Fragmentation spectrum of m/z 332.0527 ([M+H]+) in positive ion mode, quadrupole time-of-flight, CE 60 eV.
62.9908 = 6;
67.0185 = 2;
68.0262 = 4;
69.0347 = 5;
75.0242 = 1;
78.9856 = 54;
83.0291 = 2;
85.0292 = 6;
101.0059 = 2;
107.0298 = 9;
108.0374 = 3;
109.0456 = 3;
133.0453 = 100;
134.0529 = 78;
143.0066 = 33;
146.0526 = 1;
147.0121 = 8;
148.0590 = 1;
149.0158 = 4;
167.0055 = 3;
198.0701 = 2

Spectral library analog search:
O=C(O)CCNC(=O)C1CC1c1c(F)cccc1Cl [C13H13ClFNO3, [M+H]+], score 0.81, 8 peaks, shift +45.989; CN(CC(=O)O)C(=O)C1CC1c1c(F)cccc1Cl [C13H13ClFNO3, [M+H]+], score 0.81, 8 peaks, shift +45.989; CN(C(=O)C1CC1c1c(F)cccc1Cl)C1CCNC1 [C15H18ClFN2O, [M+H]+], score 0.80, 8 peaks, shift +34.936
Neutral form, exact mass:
331.0445
Candidate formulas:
C14H15ClFNO3S (+2.7 ppm), C10H5F4N7O2 (+4.0 ppm), C12H12ClF2N5S (-4.8 ppm); 89 CHNOPSFCl formulas within 10 ppm
Which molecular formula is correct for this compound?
C14H15ClFNO3S
Determine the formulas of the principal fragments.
134.0529 C9H7F+, 133.0453 C9H6F+, 78.9856 CH3O2S+
Which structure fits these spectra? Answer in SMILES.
CS(=O)(=O)C1(C(=O)NC2CC2c2c(F)cccc2Cl)CC1
